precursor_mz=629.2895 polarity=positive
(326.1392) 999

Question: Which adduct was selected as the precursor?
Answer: [2M+Na]+
Question: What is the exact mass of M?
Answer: 303.1495
Question: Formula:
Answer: C15H18FN5O
Question: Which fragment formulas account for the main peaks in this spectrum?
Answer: 326.1392 C15H18FN5NaO+
Question: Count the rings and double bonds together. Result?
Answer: 9
Question: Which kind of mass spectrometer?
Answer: Bruker timsTOF Pro 2
Question: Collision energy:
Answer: 20 eV
Question: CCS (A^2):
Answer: 233.6
